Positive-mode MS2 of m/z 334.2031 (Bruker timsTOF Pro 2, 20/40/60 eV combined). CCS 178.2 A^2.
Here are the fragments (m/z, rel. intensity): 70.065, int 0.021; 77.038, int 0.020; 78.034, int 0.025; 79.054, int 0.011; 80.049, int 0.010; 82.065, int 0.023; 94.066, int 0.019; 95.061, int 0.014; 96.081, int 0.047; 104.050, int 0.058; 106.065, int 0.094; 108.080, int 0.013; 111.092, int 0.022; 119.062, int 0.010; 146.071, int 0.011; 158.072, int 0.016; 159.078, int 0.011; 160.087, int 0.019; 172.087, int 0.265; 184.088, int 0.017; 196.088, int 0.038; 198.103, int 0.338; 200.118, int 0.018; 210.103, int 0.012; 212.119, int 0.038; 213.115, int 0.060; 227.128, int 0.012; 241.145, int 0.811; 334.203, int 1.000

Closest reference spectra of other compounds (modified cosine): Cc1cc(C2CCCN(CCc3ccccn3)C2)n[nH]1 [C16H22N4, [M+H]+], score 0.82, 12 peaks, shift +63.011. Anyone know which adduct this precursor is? [M+H]+. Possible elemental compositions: C20H23N5 (+1.4 ppm), C15H29FN3O2P (-7.0 ppm), C17H27N5S (-8.7 ppm); 22 CHNOPSFCl formulas within 10 ppm. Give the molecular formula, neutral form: C20H23N5. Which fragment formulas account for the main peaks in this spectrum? 241.145 C14H17N4+; 213.115 C12H13N4+; 198.103 C12H12N3+; 172.087 C10H10N3+; 106.065 C7H8N+. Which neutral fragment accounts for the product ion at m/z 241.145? C6H7N. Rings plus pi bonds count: 12. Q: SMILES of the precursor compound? c1ccc(-c2nc(C3CCCN(CCc4cccnc4)C3)n[nH]2)cc1.
